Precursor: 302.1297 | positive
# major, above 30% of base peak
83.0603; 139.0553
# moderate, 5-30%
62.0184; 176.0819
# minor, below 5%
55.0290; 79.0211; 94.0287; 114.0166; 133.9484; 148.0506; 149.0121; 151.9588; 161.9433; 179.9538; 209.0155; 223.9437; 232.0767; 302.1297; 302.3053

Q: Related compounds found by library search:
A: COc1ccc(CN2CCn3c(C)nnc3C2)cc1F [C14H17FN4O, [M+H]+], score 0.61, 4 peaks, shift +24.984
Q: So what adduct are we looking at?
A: [M+H]+
Q: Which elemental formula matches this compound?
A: C16H16FN3O2
Q: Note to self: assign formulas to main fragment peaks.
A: 176.0819 C9H10N3O+, 139.0553 C8H8FO+, 55.0290 C2H3N2+
Q: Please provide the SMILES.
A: c1(-c2nc(CC)no2)cccn1Cc1ccc(OC)c(F)c1
Q: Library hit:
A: 3-ETHYL-5-{1-[(3-FLUORO-4-METHOXYPHENYL)METHYL]-1H-PYRROL-2-YL}-1,2,4-OXADIAZOLE
Q: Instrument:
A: Orbitrap ID-X
Q: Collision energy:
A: 30% (normalized)
